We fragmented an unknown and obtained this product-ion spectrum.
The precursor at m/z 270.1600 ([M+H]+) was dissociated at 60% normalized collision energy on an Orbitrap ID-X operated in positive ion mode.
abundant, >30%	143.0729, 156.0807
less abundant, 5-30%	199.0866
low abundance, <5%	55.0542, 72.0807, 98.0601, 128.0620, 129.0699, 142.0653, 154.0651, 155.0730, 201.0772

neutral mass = 269.1528
precursor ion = C16H20N3O+
fragments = 199.0866 C12H11N2O+, 156.0807 C11H10N+, 143.0729 C10H9N+
neutral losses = C4H9N (pyrrolidine) to 199.0866
formula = C16H19N3O
rdbe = 9
groups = urea, benzene ring, pyridine, pyrrolidine
smiles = O=C(NCCc1ccc2ncccc2c1)N1CCCC1
